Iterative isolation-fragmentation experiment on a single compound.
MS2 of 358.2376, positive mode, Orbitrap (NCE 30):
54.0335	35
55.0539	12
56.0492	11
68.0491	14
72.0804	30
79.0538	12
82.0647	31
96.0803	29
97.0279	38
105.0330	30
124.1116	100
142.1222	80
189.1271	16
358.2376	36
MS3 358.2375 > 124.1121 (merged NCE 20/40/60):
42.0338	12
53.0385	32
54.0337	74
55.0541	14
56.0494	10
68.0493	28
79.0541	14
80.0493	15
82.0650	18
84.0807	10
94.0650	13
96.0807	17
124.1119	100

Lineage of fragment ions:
C22H32NO3+ -(C14H18O3)-> C8H14N+
Q: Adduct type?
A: [M+H]+
Q: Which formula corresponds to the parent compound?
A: C22H31NO3
Q: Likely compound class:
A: Benzenoids > Benzene and substituted derivatives
Q: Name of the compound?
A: oxybutynin
Q: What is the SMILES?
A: CCN(CC)CC#CCOC(=O)C(O)(c1ccccc1)C1CCCCC1
